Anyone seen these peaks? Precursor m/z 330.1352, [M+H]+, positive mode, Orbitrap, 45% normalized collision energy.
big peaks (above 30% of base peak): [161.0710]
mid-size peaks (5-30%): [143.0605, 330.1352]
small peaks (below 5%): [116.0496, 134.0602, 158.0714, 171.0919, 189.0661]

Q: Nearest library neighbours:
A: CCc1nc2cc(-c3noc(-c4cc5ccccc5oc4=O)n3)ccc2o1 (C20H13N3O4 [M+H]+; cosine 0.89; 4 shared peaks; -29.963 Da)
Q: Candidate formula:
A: C19H15N5O
Q: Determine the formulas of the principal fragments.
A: 143.0605 C9H7N2+
Q: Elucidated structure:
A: O=C(c1cc(-n2cccc2)ccn1)N1CCn2c1nc1ccccc12
